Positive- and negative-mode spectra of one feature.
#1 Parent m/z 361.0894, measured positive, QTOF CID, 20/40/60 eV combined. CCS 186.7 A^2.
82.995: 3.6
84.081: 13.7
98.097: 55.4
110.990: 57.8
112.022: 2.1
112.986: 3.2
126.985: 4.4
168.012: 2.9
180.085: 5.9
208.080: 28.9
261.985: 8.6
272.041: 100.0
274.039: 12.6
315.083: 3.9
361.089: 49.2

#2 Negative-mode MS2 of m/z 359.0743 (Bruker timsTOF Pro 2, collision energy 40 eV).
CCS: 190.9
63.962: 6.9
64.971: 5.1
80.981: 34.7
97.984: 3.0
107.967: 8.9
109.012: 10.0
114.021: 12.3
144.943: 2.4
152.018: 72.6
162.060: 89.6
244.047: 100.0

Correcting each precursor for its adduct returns 360.0821 from 361.0894 as [M+H]+, 360.0816 from 359.0743 as [M-H]-.
Assigned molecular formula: C14H20N2O5S2. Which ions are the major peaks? from the [M-H]- precursor, 244.047 C10H14NO2S2-, 162.060 C6H12NO2S-, 152.018 C7H6NOS-, 114.021 C4H4NO3-, 80.981 C4HS-. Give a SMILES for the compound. CC1CCN(S(=O)(=O)c2ccc(C(=O)NC(C)C(=O)O)s2)CC1. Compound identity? (2S)-2-({5-[(4-methylpiperidin-1-yl)sulfonyl]thiophen-2-yl}formamido)propanoic acid.
